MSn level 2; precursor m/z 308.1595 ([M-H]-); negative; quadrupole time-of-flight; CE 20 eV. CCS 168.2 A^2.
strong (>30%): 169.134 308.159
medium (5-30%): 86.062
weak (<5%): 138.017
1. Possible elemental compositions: C14H26F2NO2P (-0.5 ppm), C15H26ClF2NO (-1.0 ppm), C13H22F3N3O2 (+1.2 ppm), C15H23N3O4 (-6.7 ppm); 19 CHNOPSFCl formulas within 10 ppm
2. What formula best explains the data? C13H22F3N3O2
3. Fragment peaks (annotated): 169.134 C9H17N2O-; 86.062 C4H8NO-
4. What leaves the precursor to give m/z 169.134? C4H4F3NO
5. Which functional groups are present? amide, urea, trifluoromethyl
6. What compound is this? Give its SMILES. CC(C)C(=O)N1CCCN(C(=O)NC(C)C(F)(F)F)CC1
